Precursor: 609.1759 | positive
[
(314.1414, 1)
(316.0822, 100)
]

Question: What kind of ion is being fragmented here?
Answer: [2M+Na]+
Question: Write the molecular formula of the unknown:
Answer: C14H16ClN3O2
Question: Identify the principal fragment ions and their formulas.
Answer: 316.0822 C14H16ClN3NaO2+
Question: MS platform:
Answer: Bruker timsTOF Pro 2
Question: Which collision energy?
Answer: 40 eV
Question: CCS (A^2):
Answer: 230.0
